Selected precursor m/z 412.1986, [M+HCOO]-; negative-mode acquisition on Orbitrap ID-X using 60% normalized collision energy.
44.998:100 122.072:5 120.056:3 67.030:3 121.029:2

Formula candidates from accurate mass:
C17H29ClF3N3 (+0.5 ppm), C16H30FNO7 (-0.6 ppm), C20H25N5O2 (-1.2 ppm), C17H31F2NO3S (+3.1 ppm), C14H31Cl2N7 (-3.8 ppm); 18 CHNOPSFCl formulas within 5 ppm
Provide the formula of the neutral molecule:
C20H25N5O2
Canonical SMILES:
O=C(NCc1ccc(C(=O)N2CCCCC2)cc1)N1CCn2cncc2C1
